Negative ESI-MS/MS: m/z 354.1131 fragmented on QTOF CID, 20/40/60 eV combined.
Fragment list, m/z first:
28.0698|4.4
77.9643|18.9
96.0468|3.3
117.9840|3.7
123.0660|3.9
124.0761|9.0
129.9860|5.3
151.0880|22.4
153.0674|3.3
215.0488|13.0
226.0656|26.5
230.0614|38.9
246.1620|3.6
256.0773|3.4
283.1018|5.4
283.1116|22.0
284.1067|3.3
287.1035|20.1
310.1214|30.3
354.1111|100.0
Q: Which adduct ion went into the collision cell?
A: [M-H]-
Q: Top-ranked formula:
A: C15H21N3O5S
Q: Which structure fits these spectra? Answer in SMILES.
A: CC1C2CN(S(=O)(=O)c3cnn(C4CCOCC4)c3)C1(C(=O)O)C2
